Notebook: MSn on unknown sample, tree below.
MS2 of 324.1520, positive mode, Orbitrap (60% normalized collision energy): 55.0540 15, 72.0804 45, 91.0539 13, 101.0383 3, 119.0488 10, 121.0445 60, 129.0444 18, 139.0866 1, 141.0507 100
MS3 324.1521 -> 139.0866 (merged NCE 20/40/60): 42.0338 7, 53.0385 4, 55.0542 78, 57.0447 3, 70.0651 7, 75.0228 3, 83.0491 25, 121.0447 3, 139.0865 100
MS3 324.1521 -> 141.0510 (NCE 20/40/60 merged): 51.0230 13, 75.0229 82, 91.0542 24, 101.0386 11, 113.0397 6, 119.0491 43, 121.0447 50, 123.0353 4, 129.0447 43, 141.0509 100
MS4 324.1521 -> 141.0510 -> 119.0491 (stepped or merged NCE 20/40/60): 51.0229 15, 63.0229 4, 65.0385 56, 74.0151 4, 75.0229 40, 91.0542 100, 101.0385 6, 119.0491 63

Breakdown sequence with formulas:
C16H20F2N3O2+ -(C9H9F2NO)-> C7H11N2O+
C16H20F2N3O2+ -(C8H13N3O2)-> C8H7F2+
Which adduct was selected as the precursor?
[M+H]+
Molecular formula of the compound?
C16H19F2N3O2
Assigned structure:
Cc1noc(C(NC(=O)C(C)c2c(F)cccc2F)C(C)C)n1
